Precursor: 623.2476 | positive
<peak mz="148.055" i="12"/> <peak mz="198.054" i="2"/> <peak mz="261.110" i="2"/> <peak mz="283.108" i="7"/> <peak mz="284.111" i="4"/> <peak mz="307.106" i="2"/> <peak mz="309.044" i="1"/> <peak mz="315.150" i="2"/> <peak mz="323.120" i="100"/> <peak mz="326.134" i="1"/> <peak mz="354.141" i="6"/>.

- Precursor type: [2M+Na]+
- Based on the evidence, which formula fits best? C14H18F2N2O3
- Which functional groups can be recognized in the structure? alcohol, urea, benzene ring
- 2D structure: O=C(NC1COc2ccccc2C1)N(CCO)CC(F)F
- Instrument: Bruker timsTOF Pro 2
- Which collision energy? 40 eV
- CCS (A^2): 229.8
